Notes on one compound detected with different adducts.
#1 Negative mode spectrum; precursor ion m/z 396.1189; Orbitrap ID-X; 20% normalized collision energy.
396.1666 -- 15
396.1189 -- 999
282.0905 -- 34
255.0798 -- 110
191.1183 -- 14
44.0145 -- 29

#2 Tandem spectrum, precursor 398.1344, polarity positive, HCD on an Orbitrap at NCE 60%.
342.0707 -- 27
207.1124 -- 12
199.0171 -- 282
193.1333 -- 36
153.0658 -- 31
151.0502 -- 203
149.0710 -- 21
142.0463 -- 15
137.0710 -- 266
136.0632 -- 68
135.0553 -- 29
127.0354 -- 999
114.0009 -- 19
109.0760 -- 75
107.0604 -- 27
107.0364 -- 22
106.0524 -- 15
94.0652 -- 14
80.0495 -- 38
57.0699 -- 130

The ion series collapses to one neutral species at 397.1262 from 396.1189 as [M-H]-, 397.1271 from 398.1344 as [M+H]+.
Question: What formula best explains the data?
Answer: C18H21F2N3O3S
Question: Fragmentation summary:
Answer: from the [M+H]+ precursor, 199.0171 C7H7N2O3S+; 137.0710 C7H9N2O+; 127.0354 C7H5F2+; 109.0760 C6H9N2+; 57.0699 C4H9+
Question: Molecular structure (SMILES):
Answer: CC(C)CN1CCn2cc(S(=O)(=O)NCc3ccc(F)cc3F)cc2C1=O
